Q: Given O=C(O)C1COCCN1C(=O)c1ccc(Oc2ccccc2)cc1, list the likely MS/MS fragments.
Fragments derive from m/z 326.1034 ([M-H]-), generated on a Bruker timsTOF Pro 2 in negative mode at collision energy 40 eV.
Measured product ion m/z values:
30-100% | 169.0656 [C12H9O-], 93.0351 [C6H5O-]
5-30% | 213.0560
CCS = 184.8
